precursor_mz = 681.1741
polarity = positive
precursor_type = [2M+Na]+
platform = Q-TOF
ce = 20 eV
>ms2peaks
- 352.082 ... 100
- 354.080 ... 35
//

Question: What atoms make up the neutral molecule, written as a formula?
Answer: C17H16ClN3O2
